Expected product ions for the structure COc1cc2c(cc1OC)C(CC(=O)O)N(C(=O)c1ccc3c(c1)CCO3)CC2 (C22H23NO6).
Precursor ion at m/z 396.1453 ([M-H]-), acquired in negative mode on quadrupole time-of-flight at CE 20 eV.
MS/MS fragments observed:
{162.0690, 11} = C10H10O2-
{177.0921, 7} = C11H13O2-
{352.1552, 100} = C21H22NO4-
{396.1451, 83} = C22H22NO6-
CCS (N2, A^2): 197.4
